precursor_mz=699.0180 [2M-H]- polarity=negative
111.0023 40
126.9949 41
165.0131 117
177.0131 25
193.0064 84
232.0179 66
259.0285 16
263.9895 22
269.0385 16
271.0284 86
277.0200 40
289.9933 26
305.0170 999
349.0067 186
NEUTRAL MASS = 350.0128
FORMULA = C15H11ClN2O4S
FRAGMENTS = 193.0064 C10H6ClO2-, 165.0131 C7H5N2OS-, 126.9949 C6H4ClO-, 111.0023 C4H3N2S-
SMILES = O=C(NCc1nc(C(=O)O)cs1)C1=Cc2cc(Cl)ccc2OC1
INSTRUMENT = Bruker timsTOF Pro 2
COLLISION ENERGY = 40 eV
CCS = 251.1
